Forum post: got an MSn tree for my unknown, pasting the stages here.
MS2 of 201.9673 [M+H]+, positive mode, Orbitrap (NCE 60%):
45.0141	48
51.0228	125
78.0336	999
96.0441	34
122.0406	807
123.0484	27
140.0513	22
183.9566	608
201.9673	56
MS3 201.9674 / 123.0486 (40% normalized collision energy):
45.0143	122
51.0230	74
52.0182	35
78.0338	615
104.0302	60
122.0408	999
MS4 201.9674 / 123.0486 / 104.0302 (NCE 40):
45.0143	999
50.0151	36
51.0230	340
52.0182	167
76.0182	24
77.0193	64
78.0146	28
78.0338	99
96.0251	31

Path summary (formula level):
C5H6BBrNO2+, minus Br gives C5H6BNO2+, minus H3O gives C5H3BNO+
- Deduce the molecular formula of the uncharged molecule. C5H5BBrNO2
- Compound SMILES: OB(O)c1ccc(Br)nc1
